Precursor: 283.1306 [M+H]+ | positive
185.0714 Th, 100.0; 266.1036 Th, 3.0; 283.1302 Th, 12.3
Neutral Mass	282.1229
Candidate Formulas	C14H14N6O (+1.5 ppm), C19H16F2 (+4.7 ppm), C9H20FN4O3P (-8.4 ppm); 26 CHNOPSFCl formulas within 10 ppm
Formula	C14H14N6O
Groups	amide; benzene ring; pyrazole
Smiles	O=C(Nc1nncn1C)c1cn(-c2ccccc2)nc1C
Name	3-methyl-N-(4-methyl-4H-1,2,4-triazol-3-yl)-1-phenyl-1H-pyrazole-4-carboxamide
Instrument	Bruker timsTOF Pro 2
Collision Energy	20 eV
Ccs	168.6
